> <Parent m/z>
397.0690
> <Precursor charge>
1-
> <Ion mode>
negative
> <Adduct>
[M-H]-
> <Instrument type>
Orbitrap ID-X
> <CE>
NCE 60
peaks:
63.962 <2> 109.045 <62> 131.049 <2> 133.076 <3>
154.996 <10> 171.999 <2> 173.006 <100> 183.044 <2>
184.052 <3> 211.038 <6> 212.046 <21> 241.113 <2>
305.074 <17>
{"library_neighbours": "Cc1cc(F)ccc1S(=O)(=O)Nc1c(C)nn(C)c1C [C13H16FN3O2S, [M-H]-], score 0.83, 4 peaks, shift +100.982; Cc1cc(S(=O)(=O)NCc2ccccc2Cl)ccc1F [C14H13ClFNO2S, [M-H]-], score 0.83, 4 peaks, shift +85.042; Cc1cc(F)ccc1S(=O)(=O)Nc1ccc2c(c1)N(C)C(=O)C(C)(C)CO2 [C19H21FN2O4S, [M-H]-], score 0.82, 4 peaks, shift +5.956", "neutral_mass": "398.0770", "formula": "C17H19FN2O4S2", "smiles": "N(c1cc(N2CCCS2(=O)=O)ccc1C)S(=O)(=O)c1ccc(F)cc1C"}
